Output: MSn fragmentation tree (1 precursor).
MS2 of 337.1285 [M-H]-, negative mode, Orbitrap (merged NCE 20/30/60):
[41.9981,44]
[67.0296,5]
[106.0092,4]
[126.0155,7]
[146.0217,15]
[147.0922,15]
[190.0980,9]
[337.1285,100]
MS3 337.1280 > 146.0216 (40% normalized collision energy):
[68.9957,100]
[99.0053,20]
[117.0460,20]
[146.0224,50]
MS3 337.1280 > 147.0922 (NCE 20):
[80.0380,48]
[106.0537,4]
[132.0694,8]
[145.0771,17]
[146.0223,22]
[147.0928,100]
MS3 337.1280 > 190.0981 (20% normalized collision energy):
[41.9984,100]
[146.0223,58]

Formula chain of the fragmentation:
C16H16F3N4O- -(C10H13N3O)-> C6H3F3N-
C16H16F3N4O- -(C7H5F3N2O)-> C9H11N2-
C16H16F3N4O- -(C6H4F3N)-> C10H12N3O-
formula	C16H17F3N4O
smiles	n1cc[nH]c1CC1CCN(C(=O)c2ncccc2C(F)(F)F)CC1
